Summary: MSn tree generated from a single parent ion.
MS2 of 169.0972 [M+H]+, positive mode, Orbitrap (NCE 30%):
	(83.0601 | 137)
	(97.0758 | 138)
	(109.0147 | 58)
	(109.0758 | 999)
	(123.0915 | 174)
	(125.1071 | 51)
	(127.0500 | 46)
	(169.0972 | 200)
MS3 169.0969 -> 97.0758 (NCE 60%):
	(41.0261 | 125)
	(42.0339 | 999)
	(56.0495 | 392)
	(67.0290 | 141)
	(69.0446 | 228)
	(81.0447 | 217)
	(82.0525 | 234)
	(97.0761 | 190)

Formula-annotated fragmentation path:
C8H13N2O2+ -(C3H4O2)-> C5H9N2+
formula	C8H12N2O2
smiles	CC(CC(=O)O)c1cnn(C)c1
